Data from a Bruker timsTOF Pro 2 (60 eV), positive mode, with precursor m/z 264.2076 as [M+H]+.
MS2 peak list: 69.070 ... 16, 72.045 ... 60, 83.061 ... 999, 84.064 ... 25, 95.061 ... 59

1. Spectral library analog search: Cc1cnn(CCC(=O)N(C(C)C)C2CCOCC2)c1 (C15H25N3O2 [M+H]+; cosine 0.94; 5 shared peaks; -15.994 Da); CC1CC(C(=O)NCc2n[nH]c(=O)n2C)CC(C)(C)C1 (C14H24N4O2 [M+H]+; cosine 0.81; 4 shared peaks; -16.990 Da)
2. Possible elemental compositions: C15H25N3O (+2.1 ppm), C12H26FN3O2 (-2.2 ppm), C13H30NO2P (-4.2 ppm), C14H30ClNO (-4.8 ppm); 5 CHNOPSFCl formulas within 10 ppm
3. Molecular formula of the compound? C15H25N3O
4. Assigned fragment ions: 95.061 C5H7N2+, 83.061 C4H7N2+, 72.045 C3H6NO+
5. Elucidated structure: Cc1cnn(CCC(=O)NC2(C)CCCCCC2)c1
6. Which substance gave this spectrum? 3-(4-methyl-1H-pyrazol-1-yl)-N-(1-methylcycloheptyl)propanamide
